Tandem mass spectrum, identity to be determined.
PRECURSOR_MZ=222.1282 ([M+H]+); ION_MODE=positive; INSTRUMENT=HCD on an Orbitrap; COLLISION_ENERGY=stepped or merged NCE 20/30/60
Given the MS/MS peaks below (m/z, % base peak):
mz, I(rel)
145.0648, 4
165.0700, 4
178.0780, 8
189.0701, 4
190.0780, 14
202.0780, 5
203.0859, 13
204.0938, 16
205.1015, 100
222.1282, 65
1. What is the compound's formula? C16H15N
2. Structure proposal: CC12NC(Cc3ccccc31)c1ccccc12
